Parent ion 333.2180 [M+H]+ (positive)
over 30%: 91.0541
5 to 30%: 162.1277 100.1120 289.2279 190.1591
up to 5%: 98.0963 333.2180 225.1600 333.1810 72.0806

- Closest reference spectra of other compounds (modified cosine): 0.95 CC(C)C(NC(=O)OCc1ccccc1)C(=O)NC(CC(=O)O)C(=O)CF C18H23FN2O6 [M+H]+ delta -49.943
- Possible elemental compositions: C16H29FN2O4 (-1.2 ppm), C19H28N2O3 (+2.2 ppm), C9H26F2N8O3 (+3.4 ppm); 8 CHNOPSFCl formulas within 5 ppm
- Best-fit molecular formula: C19H28N2O3
- Fragment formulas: 289.2279 C18H29N2O+, 162.1277 C11H16N+, 100.1120 C6H14N+, 91.0541 C7H7+
- Do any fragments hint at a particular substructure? 91.0541 = benzyl/tropylium
- Proposed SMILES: CC(C)C(NC(=O)OCc1ccccc1)C(=O)NC1CCCCC1
- Instrument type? Orbitrap ID-X
- Collision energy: NCE 20%
